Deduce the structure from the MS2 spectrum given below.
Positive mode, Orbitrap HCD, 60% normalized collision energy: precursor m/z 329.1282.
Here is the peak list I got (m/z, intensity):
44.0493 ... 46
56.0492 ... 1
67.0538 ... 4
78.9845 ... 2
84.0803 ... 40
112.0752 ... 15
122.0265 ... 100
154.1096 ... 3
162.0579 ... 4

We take [M+H]+, so the intact neutral weighs 329.1282 - 1.0073 = 328.1209 Da.
Accurate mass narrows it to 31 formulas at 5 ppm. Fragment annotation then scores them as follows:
C13H20N4O4S +1.2 ppm, 100%
C10H21FN4O5S -2.3 ppm, 100%
C8H21ClN8O2S +3.8 ppm, 100%
Result: C13H20N4O4S (+1.2 ppm, RDBE 6). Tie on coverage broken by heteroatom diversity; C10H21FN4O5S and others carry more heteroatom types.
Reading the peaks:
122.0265 C3H8NO2S+, loss of C10H13N3O2
112.0752 C6H10NO+, loss of C7H11N3O3S
84.0803 C5H10N+, loss of C8H11N3O4S; tetrahydropyridinium (piperidine type)
67.0538 C5H7+, loss of C8H14N4O4S
44.0493 C2H6N+, loss of C11H15N3O4S
Solution: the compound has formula C13H20N4O4S and SMILES CN(CC(=O)N1CCCC(Oc2cccnn2)C1)S(C)(=O)=O.
